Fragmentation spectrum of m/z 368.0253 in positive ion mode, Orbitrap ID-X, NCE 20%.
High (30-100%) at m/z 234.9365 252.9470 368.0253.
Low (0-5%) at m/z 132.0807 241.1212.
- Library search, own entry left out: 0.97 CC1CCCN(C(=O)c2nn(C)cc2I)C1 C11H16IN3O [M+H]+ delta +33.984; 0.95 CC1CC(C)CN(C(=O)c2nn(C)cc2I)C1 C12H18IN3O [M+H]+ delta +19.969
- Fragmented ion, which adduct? [M+H]+
- Mass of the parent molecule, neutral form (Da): 367.0182
- what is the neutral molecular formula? C14H14IN3O
- What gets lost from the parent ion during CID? I (an iodine radical) to 241.1212
- Give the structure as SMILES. CC1Cc2ccccc2N1C(=O)c1nn(C)cc1I
